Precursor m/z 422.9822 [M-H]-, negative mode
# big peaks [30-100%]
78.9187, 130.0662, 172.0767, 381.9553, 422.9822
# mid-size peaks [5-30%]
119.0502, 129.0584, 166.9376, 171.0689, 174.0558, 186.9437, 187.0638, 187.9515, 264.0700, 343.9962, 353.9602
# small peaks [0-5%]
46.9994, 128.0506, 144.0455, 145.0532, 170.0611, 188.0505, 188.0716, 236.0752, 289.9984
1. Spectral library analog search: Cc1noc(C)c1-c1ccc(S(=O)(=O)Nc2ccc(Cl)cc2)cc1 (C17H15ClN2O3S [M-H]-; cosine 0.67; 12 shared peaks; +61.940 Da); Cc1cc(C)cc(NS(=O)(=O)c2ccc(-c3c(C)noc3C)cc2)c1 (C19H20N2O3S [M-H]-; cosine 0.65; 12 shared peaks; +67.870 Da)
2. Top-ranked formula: C17H14BrFN2O3S
3. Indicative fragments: 78.9187 = bromide
4. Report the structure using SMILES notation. Cc1noc(C)c1-c1ccc(S(=O)(=O)Nc2ccc(Br)cc2F)cc1
5. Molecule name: N-(4-BROMO-2-FLUOROPHENYL)-4-(3,5-DIMETHYL-1,2-OXAZOL-4-YL)BENZENE-1-SULFONAMIDE
6. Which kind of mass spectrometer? Orbitrap ID-X, MSn scans merged into one pseudo-MS2
7. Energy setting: stepped or merged NCE 20/40/45/60
